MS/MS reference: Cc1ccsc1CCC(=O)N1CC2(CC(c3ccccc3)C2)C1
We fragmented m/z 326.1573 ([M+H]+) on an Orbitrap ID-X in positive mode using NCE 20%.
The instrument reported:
major [above 30% of base peak]: 111.0262 129.0697 157.1010 174.1277 326.1569 | moderate [5-30%]: 91.0541 | minor [below 5%]: 115.0542 125.0419 182.0636
